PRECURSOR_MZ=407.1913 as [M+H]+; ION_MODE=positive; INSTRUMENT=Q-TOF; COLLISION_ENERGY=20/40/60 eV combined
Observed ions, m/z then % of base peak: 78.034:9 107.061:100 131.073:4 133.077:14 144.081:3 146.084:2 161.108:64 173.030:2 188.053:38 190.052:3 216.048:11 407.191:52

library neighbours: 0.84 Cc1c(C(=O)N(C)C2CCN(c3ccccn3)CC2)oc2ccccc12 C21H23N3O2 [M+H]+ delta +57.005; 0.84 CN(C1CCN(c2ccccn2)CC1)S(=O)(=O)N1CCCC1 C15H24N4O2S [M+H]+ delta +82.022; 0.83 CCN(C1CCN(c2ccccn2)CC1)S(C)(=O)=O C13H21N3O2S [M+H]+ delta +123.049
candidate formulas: C14H33Cl2FN6S (-2.0 ppm), C23H32ClO2P (+2.9 ppm), C23H26N4OS (+3.2 ppm), C20H30N4OS2 (-5.1 ppm), C16H31Cl2F3N4 (-9.3 ppm); 126 CHNOPSFCl formulas within 10 ppm
formula: C23H26N4OS
smiles: Cc1ccc(-c2ncc(C(=O)N(C)C3CCN(c4ccccn4)CC3)s2)c(C)c1
